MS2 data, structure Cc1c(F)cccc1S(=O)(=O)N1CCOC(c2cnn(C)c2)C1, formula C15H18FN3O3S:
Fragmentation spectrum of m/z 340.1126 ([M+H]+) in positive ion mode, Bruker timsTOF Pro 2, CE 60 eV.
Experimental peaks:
83.029:307 83.060:307 95.060:493 107.060:455 109.045:999 109.076:435 111.055:649 136.087:420
Collision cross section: 174.6
